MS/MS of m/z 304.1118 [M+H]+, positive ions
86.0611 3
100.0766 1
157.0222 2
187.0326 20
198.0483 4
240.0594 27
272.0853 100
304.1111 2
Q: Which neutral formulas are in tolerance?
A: C15H14F5N (-0.4 ppm), C14H19ClFNO3 (+2.6 ppm), C20H14FNO (-4.7 ppm), C11H23ClFNO3S (-8.6 ppm); 45 CHNOPSFCl formulas within 10 ppm
Q: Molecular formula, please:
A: C14H19ClFNO3
Q: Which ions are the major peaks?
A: 272.0853 C13H16ClFNO2+, 240.0594 C12H12ClFNO+, 187.0326 C9H9ClFO+
Q: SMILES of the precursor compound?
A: COC(CN1CCOC(c2ccc(F)cc2Cl)C1)OC
Q: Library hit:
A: 2-(2-chloro-4-fluorophenyl)-4-(2,2-dimethoxyethyl)morpholine
Q: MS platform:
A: Bruker timsTOF Pro 2
Q: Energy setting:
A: 20 eV
Q: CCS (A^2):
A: 165.2
